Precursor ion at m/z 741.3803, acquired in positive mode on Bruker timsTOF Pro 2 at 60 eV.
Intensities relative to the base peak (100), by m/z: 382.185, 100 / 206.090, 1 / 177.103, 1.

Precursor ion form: [2M+Na]+. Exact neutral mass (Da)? 359.1957. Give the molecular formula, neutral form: C18H25N5O3. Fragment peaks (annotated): 382.185 C18H25N5NaO3+. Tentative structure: COC1CC(c2nnc(C)o2)N(C(=O)c2cc(C3CCCCC3)n[nH]2)C1.
